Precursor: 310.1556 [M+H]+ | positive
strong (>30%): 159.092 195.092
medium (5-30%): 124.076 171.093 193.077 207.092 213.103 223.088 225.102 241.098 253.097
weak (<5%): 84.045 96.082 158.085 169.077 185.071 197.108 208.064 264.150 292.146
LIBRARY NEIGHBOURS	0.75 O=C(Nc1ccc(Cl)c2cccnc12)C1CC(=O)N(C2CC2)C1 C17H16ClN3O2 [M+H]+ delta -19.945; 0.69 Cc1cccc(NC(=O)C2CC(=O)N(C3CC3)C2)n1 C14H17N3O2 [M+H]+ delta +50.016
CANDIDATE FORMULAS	C18H19N3O2 (+1.9 ppm), C15H23ClF3N (+3.9 ppm), C12H24ClN3O4 (+9.0 ppm); 27 CHNOPSFCl formulas within 10 ppm
FORMULA	C18H19N3O2
SMILES	Cc1ccc2cccc(NC(=O)C3CC(=O)N(C4CC4)C3)c2n1
INSTRUMENT	Bruker timsTOF Pro 2
COLLISION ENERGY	40 eV
CCS	173.4
